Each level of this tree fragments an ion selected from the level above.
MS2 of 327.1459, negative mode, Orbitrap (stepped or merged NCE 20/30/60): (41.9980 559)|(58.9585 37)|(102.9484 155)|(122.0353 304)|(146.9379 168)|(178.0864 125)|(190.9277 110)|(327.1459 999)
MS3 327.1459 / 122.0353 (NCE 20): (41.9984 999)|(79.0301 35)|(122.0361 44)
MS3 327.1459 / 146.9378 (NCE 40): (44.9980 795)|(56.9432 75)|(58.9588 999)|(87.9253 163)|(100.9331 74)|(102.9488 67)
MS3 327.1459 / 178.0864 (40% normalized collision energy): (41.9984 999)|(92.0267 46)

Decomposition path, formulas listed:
C17H19N4O3-, minus C12H15NO2 gives C5H4N3O-
C17H19N4O3-, minus C7H7N3O gives C10H12NO2-
adduct: [M-H]-
formula: C17H20N4O3
smiles: CC(C)Oc1ccc(C(=O)NCCNC(=O)c2cnccn2)cc1
